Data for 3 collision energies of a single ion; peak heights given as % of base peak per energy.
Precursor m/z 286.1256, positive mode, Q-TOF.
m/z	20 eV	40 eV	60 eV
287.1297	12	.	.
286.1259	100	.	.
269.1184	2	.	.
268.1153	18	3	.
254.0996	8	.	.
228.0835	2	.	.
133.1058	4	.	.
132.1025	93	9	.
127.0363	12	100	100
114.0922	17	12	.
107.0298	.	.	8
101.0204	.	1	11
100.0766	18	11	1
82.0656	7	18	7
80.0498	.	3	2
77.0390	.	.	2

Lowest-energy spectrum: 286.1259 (C14H18F2NO3+) on top. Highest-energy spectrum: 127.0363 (C7H5F2+) on top.
{"adduct": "[M+H]+", "fragments": "268.1153 C14H16F2NO2+, 132.1025 C6H14NO2+, 127.0363 C7H5F2+, 114.0922 C6H12NO+, 100.0766 C5H10NO+, 82.0656 C5H8N+", "formula": "C14H17F2NO3", "smiles": "C(=O)(Cc1c(F)cccc1F)N1CC(OC)CC1CO"}
